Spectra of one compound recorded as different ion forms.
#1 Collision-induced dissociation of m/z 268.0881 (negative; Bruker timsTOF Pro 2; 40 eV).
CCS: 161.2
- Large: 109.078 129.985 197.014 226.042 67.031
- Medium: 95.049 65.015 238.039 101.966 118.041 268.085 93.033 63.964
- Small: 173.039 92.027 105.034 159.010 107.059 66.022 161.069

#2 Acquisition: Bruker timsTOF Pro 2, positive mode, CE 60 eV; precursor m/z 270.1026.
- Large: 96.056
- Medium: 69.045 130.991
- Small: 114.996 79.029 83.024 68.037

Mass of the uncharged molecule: 269.0954 from 268.0881 as [M-H]-, 269.0953 from 270.1026 as [M+H]+.
1. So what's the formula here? C10H15N5O2S
2. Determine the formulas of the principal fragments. from the [M-H]- precursor, 226.042 C7H8N5O2S-; 197.014 C6H5N4O2S-; 109.078 C6H9N2-; 67.031 C3H3N2-; 65.015 C3HN2-
3. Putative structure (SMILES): CC(C)n1cc(S(=O)(=O)Nc2ccnn2C)cn1
